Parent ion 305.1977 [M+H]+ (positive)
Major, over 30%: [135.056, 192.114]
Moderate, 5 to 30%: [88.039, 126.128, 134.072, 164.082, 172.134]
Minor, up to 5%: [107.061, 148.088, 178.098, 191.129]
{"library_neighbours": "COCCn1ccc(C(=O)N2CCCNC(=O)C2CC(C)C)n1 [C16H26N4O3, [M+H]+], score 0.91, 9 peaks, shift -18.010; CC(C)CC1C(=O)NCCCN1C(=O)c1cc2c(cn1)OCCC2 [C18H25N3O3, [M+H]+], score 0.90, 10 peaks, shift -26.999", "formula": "C16H24N4O2", "fragments": "192.114 C10H14N3O+, 135.056 C7H7N2O+, 126.128 C8H16N+", "rdbe": "7", "smiles": "CC(C)CC1C(=O)NCCCN1C(=O)c1c[nH]c(C2CC2)n1", "instrument": "Bruker timsTOF Pro 2", "collision_energy": "40 eV", "ccs": "172.5"}
